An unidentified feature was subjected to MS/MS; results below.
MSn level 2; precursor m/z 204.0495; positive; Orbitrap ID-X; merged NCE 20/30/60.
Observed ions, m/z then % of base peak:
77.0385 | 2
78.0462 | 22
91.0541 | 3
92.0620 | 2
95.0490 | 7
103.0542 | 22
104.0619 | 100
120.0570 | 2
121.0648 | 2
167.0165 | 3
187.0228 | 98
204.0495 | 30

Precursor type [M+H]+; M(neutral) = 204.0495 - 1.0073 = 203.0422 Da.
Got 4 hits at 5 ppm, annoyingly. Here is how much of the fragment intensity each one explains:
C6H4F3N5 +1.7 ppm, 47%
C5H11F2NO3S -2.7 ppm, 0%
C8H10FNO2S +2.9 ppm, 100%
C7H9NO6 -3.8 ppm, 14%
C6H4F3N5 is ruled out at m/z 104.0619, a fragment that C8H10FNO2S explains as C8H8+.
Formula C8H10FNO2S matches the most product ion signal (+2.9 ppm, 4 rings plus double bonds).
Fragment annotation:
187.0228 C8H8FO2S+, loss of ammonia (H3N)
167.0165 C8H7O2S+, loss of FH4N
104.0619 C8H8+, loss of FH3NO2S
103.0542 C8H7+, loss of FH4NO2S
78.0462 C6H6+, loss of C2H5FNO2S
Give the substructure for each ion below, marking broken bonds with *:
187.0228 *CCc1ccc(S(=O)(=O)F)cc1
167.0165 *CCc1ccc(S(*)(=O)=O)cc1
104.0619 *CCc1ccc(*)cc1
103.0542 *CCc1ccc(*)cc1
So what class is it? Benzenoids > Benzene and substituted derivatives > Phenethylamines
Verdict: 4-(2-Aminoethyl)benzenesulfonyl fluoride, formula C8H10FNO2S, SMILES NCCc1ccc(S(=O)(=O)F)cc1.
